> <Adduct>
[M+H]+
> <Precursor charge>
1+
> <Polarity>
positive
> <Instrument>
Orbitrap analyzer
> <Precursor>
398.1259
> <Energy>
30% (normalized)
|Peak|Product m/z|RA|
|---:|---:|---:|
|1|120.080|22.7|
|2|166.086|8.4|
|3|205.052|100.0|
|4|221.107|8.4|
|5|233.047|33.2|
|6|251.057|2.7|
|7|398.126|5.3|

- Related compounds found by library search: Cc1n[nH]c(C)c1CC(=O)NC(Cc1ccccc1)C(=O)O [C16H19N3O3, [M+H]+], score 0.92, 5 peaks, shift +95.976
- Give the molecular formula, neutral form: C21H20ClN3O3
- Can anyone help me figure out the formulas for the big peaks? 233.047 C12H10ClN2O+, 205.052 C11H10ClN2+, 120.080 C8H10N+
- Diagnostic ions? 120.080 = phenylalanine immonium
- Best-matching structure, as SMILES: Cc1[nH]nc(-c2ccc(Cl)cc2)c1CC(=O)NC(Cc1ccccc1)C(=O)O
